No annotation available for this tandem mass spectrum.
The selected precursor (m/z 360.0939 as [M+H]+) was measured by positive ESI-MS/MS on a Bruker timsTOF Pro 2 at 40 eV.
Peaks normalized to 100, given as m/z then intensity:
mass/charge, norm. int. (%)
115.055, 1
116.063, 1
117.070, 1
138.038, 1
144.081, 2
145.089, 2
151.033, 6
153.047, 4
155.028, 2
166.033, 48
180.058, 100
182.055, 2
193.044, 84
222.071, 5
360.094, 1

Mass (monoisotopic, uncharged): 359.0859. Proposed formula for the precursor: C18H19ClN3OS+. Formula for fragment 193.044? C9H9N2OS+. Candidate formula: C18H18ClN3OS. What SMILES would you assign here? Cc1c(C)sc2nc(CN3CCc4cc(Cl)ccc4C3)[nH]c(=O)c12.
